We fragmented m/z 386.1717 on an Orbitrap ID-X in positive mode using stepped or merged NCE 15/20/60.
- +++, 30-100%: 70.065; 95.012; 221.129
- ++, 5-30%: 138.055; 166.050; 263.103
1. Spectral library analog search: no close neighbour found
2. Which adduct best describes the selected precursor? [M+H]+
3. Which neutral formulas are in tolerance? C14H29Cl2N5O3 (-0.8 ppm), C13H20F5N7O (-1.4 ppm), C20H23N3O5 (+1.7 ppm), C17H27ClF3NO3 (+3.3 ppm), C18H20FN7O2 (-4.7 ppm); 39 CHNOPSFCl formulas within 5 ppm
4. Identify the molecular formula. C20H23N3O5
5. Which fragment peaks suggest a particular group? 70.065 = pyrrolinium (proline/pyrrolidine immonium)
6. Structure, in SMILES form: COc1ccc(NC(=O)C2CCCN2C(=O)C(C)NC(=O)c2ccco2)cc1
